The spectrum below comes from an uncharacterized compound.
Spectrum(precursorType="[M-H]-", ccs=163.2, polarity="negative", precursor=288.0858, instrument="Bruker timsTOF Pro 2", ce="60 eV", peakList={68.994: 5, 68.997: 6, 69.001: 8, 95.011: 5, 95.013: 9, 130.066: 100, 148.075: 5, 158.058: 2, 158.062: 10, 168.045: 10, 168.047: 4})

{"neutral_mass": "289.0926", "precursor_ion": "C13H13F3NO3-", "fragments": "168.045 C11H6NO-, 130.066 C9H8N-, 95.011 C3H2F3-, 68.997 C3HO2-, 68.994 CF3-", "formula": "C13H14F3NO3", "smiles": "Cc1ccc(C)c(C(=O)NC(CC(=O)O)C(F)(F)F)c1"}
